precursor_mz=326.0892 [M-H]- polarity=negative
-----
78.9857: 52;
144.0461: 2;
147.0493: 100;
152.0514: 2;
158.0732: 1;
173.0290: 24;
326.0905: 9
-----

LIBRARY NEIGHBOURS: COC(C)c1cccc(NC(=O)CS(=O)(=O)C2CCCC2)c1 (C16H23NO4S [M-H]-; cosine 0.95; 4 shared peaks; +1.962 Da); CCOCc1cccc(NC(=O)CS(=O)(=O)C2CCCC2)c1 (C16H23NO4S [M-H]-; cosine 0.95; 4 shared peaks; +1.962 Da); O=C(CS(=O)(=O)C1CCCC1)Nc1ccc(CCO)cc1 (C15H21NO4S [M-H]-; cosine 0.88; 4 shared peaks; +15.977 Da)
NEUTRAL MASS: 327.0963
FORMULA: C15H21NO3S2
FRAGMENTS: 173.0290 C7H9O3S-; 147.0493 C6H11O2S-; 78.9857 CH3O2S-
SMILES: CSCc1cccc(NC(=O)CS(=O)(=O)C2CCCC2)c1
NAME: 2-(cyclopentanesulfonyl)-N-{3-[(methylsulfanyl)methyl]phenyl}acetamide
INSTRUMENT: Bruker timsTOF Pro 2
COLLISION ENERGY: 20/40/60 eV combined
CCS: 185.9
